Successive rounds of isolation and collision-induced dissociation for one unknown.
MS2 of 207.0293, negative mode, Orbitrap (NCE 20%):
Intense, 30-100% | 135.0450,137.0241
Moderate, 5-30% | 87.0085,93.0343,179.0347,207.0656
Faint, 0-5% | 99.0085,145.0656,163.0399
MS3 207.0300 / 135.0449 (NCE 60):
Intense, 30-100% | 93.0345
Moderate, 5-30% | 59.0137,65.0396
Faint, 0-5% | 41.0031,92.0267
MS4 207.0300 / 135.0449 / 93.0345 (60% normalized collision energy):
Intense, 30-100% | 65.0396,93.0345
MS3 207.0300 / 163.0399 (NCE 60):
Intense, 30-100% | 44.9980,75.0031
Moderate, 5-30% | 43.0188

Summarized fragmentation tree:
C10H7O5-, minus C2O3 gives C8H7O2-, minus C2H2O gives C6H5O-
C10H7O5-, minus CO2 gives C9H7O3-
Adduct: [M-H]-
Formula: C10H8O5
Np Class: Shikimates and Phenylpropanoids > Phenolic acids (C6-C1)
Smiles: C=C(Oc1cccc(C(=O)O)c1)C(=O)O
Name: 3-[(1-Carboxyvinyl)oxy]benzoic acid
Reported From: Streptomyces collinus, Streptomyces albus
